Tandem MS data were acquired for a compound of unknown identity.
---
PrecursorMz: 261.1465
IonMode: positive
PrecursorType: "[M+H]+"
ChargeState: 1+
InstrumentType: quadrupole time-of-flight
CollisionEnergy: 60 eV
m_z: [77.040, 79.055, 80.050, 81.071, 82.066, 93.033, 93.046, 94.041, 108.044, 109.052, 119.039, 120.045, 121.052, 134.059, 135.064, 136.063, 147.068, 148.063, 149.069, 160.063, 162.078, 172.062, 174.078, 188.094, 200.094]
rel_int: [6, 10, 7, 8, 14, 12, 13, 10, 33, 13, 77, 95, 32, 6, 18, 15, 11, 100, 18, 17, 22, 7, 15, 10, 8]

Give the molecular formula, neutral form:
C12H16N6O
Top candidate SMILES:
NC(=O)CC1CCN(c2ncnc3[nH]ncc23)CC1
